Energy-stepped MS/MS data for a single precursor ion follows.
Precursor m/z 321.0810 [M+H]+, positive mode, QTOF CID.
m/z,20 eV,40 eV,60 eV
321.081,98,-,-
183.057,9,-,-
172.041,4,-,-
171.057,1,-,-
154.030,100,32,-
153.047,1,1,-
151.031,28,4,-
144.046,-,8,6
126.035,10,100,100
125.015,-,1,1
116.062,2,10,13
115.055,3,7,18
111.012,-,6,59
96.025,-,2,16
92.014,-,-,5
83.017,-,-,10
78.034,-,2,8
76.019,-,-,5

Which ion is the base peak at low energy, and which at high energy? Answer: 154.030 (C7H5FNO2+) and 126.035 (C6H5FNO+), respectively.
Determine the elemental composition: C16H14ClFN2O2. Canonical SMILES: COc1cnc(C(=O)N2CC(c3cccc(Cl)c3)C2)c(F)c1.
